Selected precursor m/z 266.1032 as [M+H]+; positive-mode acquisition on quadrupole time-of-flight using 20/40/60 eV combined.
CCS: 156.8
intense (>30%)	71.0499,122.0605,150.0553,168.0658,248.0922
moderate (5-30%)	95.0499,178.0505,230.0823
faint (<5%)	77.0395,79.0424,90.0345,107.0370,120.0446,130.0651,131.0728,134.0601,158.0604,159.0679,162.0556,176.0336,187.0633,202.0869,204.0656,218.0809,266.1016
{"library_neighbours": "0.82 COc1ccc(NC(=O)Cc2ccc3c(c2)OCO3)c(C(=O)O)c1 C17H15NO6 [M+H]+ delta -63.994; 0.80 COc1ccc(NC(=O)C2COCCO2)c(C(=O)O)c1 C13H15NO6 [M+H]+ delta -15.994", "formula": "C13H15NO5", "groups": "carboxylic acid, amide, methoxy, benzene ring", "smiles": "COc1ccc(NC(=O)C2CCCO2)c(C(=O)O)c1", "name": "5-methoxy-2-[(2S)-oxolane-2-amido]benzoic acid"}
